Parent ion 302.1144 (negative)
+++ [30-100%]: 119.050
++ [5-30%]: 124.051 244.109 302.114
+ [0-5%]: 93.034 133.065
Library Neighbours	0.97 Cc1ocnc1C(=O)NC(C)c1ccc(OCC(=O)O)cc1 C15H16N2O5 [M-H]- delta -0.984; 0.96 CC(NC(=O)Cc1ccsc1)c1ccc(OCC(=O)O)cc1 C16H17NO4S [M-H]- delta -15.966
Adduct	[M-H]-
Neutral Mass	303.1219
Candidate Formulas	C15H17N3O4 (-0.8 ppm), C12H21ClF3NO2 (+1.3 ppm), C7H19ClFN7O3 (-1.7 ppm), C11H21F3NO3P (+1.9 ppm), C8H14F5N7 (-4.6 ppm); 36 CHNOPSFCl formulas within 10 ppm
Formula	C15H17N3O4
Fragments	244.109 C13H14N3O2-, 124.051 C5H6N3O-, 119.050 C8H7O-
Smiles	CC(NC(=O)c1cn(C)cn1)c1ccc(OCC(=O)O)cc1
Name	2-(4-{1-[(1-methyl-1H-imidazol-4-yl)formamido]ethyl}phenoxy)acetic acid
Instrument	Bruker timsTOF Pro 2
Collision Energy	stepped 20/40/60 eV
Ccs	191.9
